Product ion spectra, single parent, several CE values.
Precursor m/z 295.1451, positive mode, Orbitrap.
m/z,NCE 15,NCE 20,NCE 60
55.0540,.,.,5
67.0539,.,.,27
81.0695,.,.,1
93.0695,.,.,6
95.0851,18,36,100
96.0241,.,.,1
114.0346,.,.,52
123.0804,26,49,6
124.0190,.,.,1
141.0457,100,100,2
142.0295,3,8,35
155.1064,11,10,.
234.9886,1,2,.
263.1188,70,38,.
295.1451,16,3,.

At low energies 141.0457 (C6H6FN2O+) dominates the spectrum; 95.0851 (C7H11+) does so at high energies.
By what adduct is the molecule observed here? [M+H]+
Predicted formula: C15H19FN2O3
Assigned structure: COC(=O)C1CCCCC1(C)NC(=O)c1ccc(F)cn1
